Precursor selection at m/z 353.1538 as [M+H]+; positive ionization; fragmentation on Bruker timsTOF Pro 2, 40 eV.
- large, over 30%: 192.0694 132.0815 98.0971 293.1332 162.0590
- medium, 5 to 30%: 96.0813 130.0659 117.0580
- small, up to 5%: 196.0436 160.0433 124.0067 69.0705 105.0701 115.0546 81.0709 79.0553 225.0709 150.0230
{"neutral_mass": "352.1457", "precursor_ion": "C17H25N2O4S+", "fragments": "293.1332 C15H21N2O2S+, 192.0694 C7H14NO3S+, 162.0590 C6H12NO2S+, 132.0815 C9H10N+, 98.0971 C6H12N+", "formula": "C17H24N2O4S", "rdbe": "7", "groups": "ester; methoxy; sulfonamide; benzene ring; piperidine", "smiles": "COC(=O)C1(C)CCCN(S(=O)(=O)N2CCc3ccccc3C2)C1"}
